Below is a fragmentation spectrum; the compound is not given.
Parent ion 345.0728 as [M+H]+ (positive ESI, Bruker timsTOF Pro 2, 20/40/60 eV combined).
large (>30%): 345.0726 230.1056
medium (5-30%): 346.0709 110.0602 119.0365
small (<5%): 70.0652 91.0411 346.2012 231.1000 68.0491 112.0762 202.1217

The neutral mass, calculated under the [M+H]+ assumption, is 345.0728 - 1.0073 = 344.0655 Da.
Of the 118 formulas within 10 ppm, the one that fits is C14H14F2N2O4S (+3.7 ppm, RDBE 8).
The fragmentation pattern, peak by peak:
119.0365 C7H5NO+, loss of C7H10F2NO3S
110.0602 C6H8NO+, loss of C8H7F2NO3S
70.0652 C4H8N+, loss of C10H7F2NO4S
Spectrum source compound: Cc1noc(C)c1CC(=O)Nc1ccc(S(=O)(=O)C(F)F)cc1, C14H14F2N2O4S.
